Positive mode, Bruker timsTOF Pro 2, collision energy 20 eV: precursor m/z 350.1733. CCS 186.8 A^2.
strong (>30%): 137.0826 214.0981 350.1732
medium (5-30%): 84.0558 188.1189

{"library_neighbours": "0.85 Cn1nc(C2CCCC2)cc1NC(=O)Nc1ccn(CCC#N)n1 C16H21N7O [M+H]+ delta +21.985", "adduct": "[M+H]+", "candidate_formulas": "C18H19N7O (+2.6 ppm), C17H29ClFNOS (+5.1 ppm), C17H23N3O5 (+6.5 ppm), C16H29Cl2N3O (-7.9 ppm), C20H28ClNS (+8.4 ppm); 48 CHNOPSFCl formulas within 10 ppm", "formula": "C18H19N7O", "precursor_ion": "C18H20N7O+", "fragments": "214.0981 C12H12N3O+, 188.1189 C11H14N3+, 137.0826 C6H9N4+, 84.0558 C3H6N3+", "smiles": "Cc1ccccc1-c1cc(NC(=O)Nc2ccn(CCC#N)n2)n(C)n1"}
